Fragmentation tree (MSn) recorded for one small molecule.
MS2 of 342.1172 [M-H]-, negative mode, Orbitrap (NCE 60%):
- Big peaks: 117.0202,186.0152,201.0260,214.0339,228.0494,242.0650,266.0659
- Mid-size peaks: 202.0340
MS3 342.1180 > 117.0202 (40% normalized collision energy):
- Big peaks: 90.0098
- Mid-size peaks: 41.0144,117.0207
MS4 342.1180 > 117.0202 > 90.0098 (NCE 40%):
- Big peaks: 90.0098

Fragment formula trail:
C14H15F3N5O2- -(C9H14F3NO2)-> C5HN4- -(CHN)-> C4N3-
{"formula": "C14H16F3N5O2", "smiles": "FC(F)(F)c1nc(N2CCOC3(CCCOC3)C2)c2[nH]cnc2n1"}
